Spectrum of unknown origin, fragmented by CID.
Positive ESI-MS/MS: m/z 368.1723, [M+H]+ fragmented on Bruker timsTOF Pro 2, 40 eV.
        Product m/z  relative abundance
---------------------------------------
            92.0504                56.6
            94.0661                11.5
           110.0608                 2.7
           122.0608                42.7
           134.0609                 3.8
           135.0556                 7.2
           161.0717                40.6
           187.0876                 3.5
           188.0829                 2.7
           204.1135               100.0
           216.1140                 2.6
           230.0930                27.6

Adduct [M+H]+ -> M = 368.1723 - 1.0073 = 367.1650 Da
Mass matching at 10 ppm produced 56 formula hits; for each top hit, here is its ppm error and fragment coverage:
C16H22FN5O4 -1.5 ppm, 100%
C19H21N5O3 +1.6 ppm, 100%
C17H26N3O4P -2.9 ppm, 100%
Tied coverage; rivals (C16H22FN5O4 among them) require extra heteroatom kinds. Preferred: C19H21N5O3, +1.6 ppm, RDBE 12.
Fragment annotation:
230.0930 C12H12N3O2+, loss of C7H10N2O
204.1135 C11H14N3O+, loss of C8H8N2O2
161.0717 C9H9N2O+, loss of C10H13N3O2
122.0608 C7H8NO+, loss of C12H14N4O2
92.0504 C6H6N+, loss of C13H16N4O3
Compound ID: 4-(1,3-benzoxazol-2-yl)-N-[(2-methoxypyridin-3-yl)methyl]piperazine-1-carboxamide; molecular formula C19H21N5O3; SMILES O(C)c1ncccc1CNC(=O)N1CCN(c2nc3ccccc3o2)CC1
